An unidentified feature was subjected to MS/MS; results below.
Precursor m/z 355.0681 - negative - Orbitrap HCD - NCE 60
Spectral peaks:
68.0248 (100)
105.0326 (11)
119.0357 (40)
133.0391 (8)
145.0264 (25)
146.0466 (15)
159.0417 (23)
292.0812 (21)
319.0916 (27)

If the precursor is [M+Cl]-, then M = 355.0681 - 34.9694 = 320.0987 Da.
Note: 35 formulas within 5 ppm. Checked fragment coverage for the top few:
C11H12N8O4 +1.7 ppm, 92%
C14H11F3N6 -3.2 ppm, 100%
C9H17N6O5P -3.5 ppm, 76%
Looks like C14H11F3N6 is the answer: fragments fit, -3.2 ppm, RDBE 11.
Candidate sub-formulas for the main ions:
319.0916 C14H10F3N6-, loss of hydrogen chloride (ClH)
159.0417 C6H3N6-, loss of C8H8ClF3
146.0466 C6H4N5-, loss of C8H7ClF3N
68.0248 C2H2N3-, loss of C12H9ClF3N3
The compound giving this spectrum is 6-(1H-1,2,4-triazol-1-yl)-N-{[3-(trifluoromethyl)phenyl]methyl}pyrimidin-4-amine, C14H11F3N6, SMILES FC(F)(F)c1cccc(CNc2cc(-n3cncn3)ncn2)c1.
